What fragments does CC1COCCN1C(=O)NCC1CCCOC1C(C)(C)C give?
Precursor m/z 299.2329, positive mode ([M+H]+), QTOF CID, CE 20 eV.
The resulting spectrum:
S [above 30% of base peak]	128.0714 [C6H10NO2+] 299.2331 [C16H31N2O3+]
M [5-30%]	102.0921 [C5H12NO+] 145.0978 [C6H13N2O2+] 155.1436 [C10H19O+] 157.0978 [C7H13N2O2+] 198.1493 [C11H20NO2+]
W [below 5%]	72.0449 [C3H6NO+] 99.0811 [C6H11O+] 154.1596 [C10H20N+]
Collision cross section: 172.9
